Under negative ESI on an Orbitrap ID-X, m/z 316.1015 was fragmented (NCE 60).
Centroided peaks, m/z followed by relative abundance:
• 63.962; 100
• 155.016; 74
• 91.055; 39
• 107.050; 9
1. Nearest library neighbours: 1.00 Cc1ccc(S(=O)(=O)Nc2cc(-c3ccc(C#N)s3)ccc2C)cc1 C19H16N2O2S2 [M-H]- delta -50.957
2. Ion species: [M-H]-
3. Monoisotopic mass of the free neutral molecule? 317.1086
4. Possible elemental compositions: C9H21ClFN5O2S (-0.2 ppm), C8H21FN5O3PS (+0.3 ppm), C17H19NO3S (+0.7 ppm), C12H22F3NOS2 (-2.3 ppm), C12H19F4NO2S (+4.8 ppm); 24 CHNOPSFCl formulas within 5 ppm
5. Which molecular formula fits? C17H19NO3S
6. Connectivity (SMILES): Cc1ccc(S(=O)(=O)CCCC(=O)Nc2ccccc2)cc1
7. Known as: N-phenyl-4-tosylbutanamide
